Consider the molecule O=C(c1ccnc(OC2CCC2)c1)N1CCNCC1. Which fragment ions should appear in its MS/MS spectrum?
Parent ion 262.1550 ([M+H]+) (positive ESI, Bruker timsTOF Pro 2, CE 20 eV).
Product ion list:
strong (>30%): 262.156 208.109
medium (5-30%): 219.114 176.071 165.067 122.024
weak (<5%): 191.082
CCS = 167.5
